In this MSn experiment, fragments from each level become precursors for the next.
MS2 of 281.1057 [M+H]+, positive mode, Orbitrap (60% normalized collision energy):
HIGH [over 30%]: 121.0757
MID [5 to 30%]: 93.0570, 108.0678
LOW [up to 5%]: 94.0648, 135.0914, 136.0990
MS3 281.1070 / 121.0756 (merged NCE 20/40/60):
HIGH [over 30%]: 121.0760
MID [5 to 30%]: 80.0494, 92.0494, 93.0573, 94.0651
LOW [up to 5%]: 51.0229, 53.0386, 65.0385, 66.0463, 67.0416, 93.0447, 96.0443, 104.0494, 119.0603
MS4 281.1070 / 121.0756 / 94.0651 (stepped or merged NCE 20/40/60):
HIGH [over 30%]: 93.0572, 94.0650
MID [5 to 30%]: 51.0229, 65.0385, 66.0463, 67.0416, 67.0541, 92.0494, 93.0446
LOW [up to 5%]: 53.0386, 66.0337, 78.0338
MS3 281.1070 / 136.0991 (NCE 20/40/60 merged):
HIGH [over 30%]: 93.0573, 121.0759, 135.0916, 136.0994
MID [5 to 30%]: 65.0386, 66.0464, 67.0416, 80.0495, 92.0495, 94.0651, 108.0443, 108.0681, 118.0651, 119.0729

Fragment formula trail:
C12H17N4O2S+, minus C5H8N2O2S gives C7H9N2+, minus CHN gives C6H8N+
C12H17N4O2S+, minus C4H5N2O2S gives C8H12N2+
{"formula": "C12H16N4O2S", "smiles": "CCN(c1cccnc1C)S(=O)(=O)c1ccnn1C"}
